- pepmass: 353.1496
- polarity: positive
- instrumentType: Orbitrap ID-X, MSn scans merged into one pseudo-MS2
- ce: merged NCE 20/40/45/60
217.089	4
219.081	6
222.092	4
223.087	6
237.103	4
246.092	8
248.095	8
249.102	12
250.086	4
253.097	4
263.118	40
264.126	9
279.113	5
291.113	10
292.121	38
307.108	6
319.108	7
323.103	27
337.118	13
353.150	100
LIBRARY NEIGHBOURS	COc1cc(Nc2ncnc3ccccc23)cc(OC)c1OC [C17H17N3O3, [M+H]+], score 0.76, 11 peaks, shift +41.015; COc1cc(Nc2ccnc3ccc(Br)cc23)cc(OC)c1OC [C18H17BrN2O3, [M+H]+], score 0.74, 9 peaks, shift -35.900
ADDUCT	[M+H]+
NEUTRAL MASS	352.1423
FORMULA	C20H20N2O4
FRAGMENTS	337.118 C19H17N2O4+; 323.103 C18H15N2O4+; 319.108 C19H15N2O3+; 307.108 C18H15N2O3+; 292.121 C18H16N2O2+; 291.113 C18H15N2O2+; 264.126 C17H16N2O+; 263.118 C17H15N2O+
CLASS	Phenylpyridines
GROUPS	phenol, methoxy, benzene ring, pyridine
SMILES	COc1cc(-c2cc(-c3cccc(O)c3)cnc2N)cc(OC)c1OC
